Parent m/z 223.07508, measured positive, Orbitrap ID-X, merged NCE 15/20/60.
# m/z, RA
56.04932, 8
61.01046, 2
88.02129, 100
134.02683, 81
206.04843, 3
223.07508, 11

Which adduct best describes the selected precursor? [M+H]+
Molecular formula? C7H14N2O4S
What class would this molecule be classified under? Carboxylic acids and derivatives / Amino acids, peptides, and analogues
Any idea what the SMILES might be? C(=O)(O)C(N)CCSCC(N)C(=O)O
Library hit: L-cystathionine
